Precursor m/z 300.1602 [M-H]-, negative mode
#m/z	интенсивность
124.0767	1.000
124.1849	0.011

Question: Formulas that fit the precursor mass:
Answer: C18H23NO3 (-1.1 ppm), C9H25FN5O3P (-1.4 ppm), C8H24FN7O2S (-7.1 ppm), C14H19N7O (+7.9 ppm); 19 CHNOPSFCl formulas within 10 ppm
Question: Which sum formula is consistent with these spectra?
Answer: C18H23NO3
Question: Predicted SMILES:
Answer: CCC(CNC(=O)C1CC=CCC1)(C(=O)O)c1ccccc1
Question: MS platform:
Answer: Bruker timsTOF Pro 2
Question: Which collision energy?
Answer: 40 eV
Question: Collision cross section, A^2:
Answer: 266.8
